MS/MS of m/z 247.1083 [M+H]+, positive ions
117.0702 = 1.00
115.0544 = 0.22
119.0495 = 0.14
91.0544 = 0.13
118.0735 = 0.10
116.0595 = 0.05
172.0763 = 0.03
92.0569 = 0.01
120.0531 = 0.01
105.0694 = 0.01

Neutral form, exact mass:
246.1004
Which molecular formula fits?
C13H14N2O3
Peak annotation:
172.0763 C11H10NO+; 91.0544 C7H7+
What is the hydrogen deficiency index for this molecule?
8
Structure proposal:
Cc1ccc(-c2cnc(CNC(=O)CO)o2)cc1
Instrument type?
Bruker timsTOF Pro 2
Which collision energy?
40 eV
CCS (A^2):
157.3
